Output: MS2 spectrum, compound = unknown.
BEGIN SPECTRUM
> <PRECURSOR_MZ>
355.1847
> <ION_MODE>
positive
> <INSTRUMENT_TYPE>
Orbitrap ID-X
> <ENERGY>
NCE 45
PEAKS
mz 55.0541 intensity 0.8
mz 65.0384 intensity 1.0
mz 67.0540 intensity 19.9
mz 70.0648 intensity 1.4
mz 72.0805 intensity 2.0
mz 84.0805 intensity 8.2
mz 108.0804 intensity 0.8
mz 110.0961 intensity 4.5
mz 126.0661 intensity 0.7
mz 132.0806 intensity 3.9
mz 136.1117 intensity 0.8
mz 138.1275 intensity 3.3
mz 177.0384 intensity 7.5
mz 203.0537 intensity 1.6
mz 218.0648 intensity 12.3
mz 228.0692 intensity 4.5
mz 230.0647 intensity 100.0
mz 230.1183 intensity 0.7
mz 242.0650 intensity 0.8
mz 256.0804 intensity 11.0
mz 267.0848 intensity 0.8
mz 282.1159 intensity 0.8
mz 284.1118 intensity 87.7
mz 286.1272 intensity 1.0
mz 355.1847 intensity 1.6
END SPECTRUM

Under [M+H]+, neutral M equals 355.1847 - 1.0073 = 354.1774 Da.
Accurate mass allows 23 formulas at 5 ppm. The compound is C16H21F3N6 (-1.6 ppm, 8 rings plus double bonds).
How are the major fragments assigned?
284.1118 C12H13F3N5+, loss of pyrrolidine (C4H9N)
256.0804 C10H9F3N5+, loss of C6H13N
230.0647 C8H7F3N5+, loss of C8H15N
218.0648 C7H7F3N5+, loss of C9H15N
138.1275 C9H16N+, loss of C7H6F3N5
110.0961 C7H12N+, loss of C9H10F3N5
84.0805 C5H10N+, loss of C11H12F3N5; tetrahydropyridinium (piperidine type)
67.0540 C5H7+, loss of C11H15F3N6
Rough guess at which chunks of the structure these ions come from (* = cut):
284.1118 *C1CCCN(c2cc(C)nc3nc(C(F)(F)F)nn23)C1
218.0648 *N(*)c1cc(C)nc2nc(C(F)(F)F)nn12
138.1275 *CCCC(C*)N1CCCC1
Match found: C16H21F3N6 / C1CCN(c2cc(C)nc3nc(C(F)(F)F)nn23)CC1N1CCCC1
